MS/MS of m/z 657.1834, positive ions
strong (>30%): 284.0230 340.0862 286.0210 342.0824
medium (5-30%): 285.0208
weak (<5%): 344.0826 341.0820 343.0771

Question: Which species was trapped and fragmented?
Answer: [2M+Na]+
Question: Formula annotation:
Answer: C13H20ClN3O2S
Question: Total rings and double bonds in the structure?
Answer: 5
Question: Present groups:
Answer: amide, pyrazole, aryl chloride
Question: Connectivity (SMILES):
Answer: CC(C)(C)S(=O)CCNC(=O)c1[nH]nc(C2CC2)c1Cl
Question: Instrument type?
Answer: Bruker timsTOF Pro 2
Question: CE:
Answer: 40 eV
Question: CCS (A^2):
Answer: 239.0
